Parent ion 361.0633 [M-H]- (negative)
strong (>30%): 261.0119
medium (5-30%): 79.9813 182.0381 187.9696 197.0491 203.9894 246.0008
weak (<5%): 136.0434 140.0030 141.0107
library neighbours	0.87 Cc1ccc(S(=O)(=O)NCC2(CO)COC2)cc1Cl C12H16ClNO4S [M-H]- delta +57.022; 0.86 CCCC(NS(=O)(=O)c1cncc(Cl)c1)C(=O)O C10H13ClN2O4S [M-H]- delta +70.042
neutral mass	362.0703
candidate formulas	C14H19ClN2O5S (+0.7 ppm), C16H20Cl2O5 (+5.0 ppm), C13H16F2N4O2S2 (+6.4 ppm), C10H10ClF3N10 (-6.8 ppm), C10H14F4N4O4S (+9.4 ppm); 144 CHNOPSFCl formulas within 10 ppm
formula	C14H19ClN2O5S
fragments	261.0119 C9H10ClN2O3S-; 246.0008 C9H9ClNO3S-; 182.0381 C9H9ClNO-
smiles	CCCC(NS(=O)(=O)c1cc(C(=O)NC)cc(Cl)c1C)C(=O)O
name	2-[3-chloro-2-methyl-5-(methylcarbamoyl)benzenesulfonamido]pentanoic acid
instrument	Bruker timsTOF Pro 2
collision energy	40 eV
ccs	177.4
